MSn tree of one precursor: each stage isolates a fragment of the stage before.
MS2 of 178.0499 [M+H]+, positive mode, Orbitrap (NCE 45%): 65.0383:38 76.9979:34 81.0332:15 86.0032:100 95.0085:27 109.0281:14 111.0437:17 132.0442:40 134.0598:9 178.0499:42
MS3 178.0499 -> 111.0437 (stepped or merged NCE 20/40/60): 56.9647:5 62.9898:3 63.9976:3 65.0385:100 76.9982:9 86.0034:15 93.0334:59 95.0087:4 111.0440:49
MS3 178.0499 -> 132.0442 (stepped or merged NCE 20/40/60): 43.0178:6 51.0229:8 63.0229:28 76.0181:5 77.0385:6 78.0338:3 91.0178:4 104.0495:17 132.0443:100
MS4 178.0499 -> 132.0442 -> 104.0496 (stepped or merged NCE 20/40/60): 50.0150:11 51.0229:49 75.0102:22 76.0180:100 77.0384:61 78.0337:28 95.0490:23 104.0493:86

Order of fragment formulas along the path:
C9H8NO3+ -(CH2O2)-> C8H6NO+ -(CO)-> C7H6N+
Chemical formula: C9H7NO3
Proposed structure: Cc1nc2cc(C(=O)O)ccc2o1
